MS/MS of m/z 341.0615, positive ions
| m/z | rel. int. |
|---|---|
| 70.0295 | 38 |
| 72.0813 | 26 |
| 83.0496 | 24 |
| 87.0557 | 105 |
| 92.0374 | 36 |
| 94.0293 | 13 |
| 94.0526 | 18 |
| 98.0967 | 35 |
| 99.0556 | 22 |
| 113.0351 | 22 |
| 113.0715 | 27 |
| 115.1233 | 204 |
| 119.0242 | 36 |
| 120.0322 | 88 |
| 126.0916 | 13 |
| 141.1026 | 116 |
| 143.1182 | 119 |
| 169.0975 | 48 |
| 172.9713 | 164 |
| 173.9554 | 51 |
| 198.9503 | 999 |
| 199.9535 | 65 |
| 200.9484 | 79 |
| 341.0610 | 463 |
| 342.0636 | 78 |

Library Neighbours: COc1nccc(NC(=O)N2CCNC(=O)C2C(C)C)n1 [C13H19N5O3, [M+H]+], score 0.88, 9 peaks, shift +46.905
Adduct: [M+H]+
Formula: C13H17BrN4O2
Smiles: CC(C)C1C(=O)NCCN1C(=O)Nc1ccncc1Br
Instrument: Bruker timsTOF Pro 2
Collision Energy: stepped 20/40/60 eV
Ccs: 171.8
